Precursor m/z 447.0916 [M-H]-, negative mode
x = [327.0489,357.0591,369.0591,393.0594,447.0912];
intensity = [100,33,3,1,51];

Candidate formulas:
C17H19ClF6N2O3 (+0.1 ppm), C12H20Cl2F6N6O (+2.0 ppm), C21H20O11 (-3.8 ppm); 176 CHNOPSFCl formulas within 5 ppm
Write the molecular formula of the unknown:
C21H20O11
Fragment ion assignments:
357.0591 C18H13O8-; 327.0489 C17H11O7-
What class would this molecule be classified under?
Phenylpropanoids and polyketides > Flavonoids > Flavonoid glycosides
NP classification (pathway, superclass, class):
Shikimates and Phenylpropanoids; Flavonoids
Which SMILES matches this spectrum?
O=c1cc(-c2ccc(O)c(O)c2)oc2c(C3OC(CO)C(O)C(O)C3O)c(O)cc(O)c12
Can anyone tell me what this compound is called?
Orientin
Has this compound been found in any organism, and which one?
Passiflora incarnata, Vitex polygama, among others
Which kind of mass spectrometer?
Orbitrap ID-X
Collision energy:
NCE 20%
